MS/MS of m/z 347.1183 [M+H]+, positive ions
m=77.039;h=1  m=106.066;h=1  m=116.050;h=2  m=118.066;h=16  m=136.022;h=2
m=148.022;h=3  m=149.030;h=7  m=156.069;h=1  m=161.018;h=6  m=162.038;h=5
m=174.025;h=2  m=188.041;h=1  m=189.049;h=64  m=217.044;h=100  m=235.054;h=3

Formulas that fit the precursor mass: C16H18N4O3S (+3.1 ppm), C12H23FO8S (+3.6 ppm), C10H23FN4O4S2 (-10.0 ppm); 89 CHNOPSFCl formulas within 10 ppm. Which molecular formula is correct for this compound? C16H18N4O3S. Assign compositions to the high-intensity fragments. 217.044 C11H9N2OS+, 189.049 C10H9N2S+. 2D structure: CN(c1ccccc1)c1nc(C(=O)N2CCOC(C(N)=O)C2)cs1. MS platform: Bruker timsTOF Pro 2. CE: 40 eV. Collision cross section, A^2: 176.8.
